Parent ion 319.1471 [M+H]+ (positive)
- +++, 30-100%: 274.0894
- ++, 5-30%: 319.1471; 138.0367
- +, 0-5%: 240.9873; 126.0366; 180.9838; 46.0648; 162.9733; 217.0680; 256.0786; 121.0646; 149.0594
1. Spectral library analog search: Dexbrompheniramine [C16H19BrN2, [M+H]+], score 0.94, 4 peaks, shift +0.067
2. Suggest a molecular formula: C17H22N2O2S
3. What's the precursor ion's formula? C17H23N2O2S+
4. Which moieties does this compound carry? amide; tertiary amine; benzene ring; thiophene
5. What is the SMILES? c1ccc(C)c(OCC(=O)NCC(c2cccs2)N(C)C)c1
6. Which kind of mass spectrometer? Orbitrap ID-X
7. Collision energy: 15% (normalized)
